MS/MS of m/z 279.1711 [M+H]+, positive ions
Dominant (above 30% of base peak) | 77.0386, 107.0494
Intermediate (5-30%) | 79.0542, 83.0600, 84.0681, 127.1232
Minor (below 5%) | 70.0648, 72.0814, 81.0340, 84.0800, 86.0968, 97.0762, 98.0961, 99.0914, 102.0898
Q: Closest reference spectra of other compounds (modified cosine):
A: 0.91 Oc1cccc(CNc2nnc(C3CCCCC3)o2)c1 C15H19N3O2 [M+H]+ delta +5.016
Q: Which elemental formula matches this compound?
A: C15H22N2O3
Q: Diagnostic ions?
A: 77.0386 = phenyl
Q: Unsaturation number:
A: 6
Q: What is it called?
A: 2-{4-[(3-hydroxyphenyl)methyl]piperazin-1-yl}butanoic acid
Q: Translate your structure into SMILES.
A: CCC(C(=O)O)N1CCN(Cc2cccc(O)c2)CC1
Q: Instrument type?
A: Bruker timsTOF Pro 2
Q: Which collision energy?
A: 60 eV
Q: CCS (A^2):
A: 166.5
